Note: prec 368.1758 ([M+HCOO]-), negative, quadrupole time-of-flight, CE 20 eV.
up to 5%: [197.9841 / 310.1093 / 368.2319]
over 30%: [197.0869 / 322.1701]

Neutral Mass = 323.1780
Formula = C15H25N5OS
Fragments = 322.1701 C15H24N5OS-; 197.0869 C8H13N4S-
Smiles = CCc1nsc(N2CCN(C(=O)NC3CCCC3C)CC2)n1
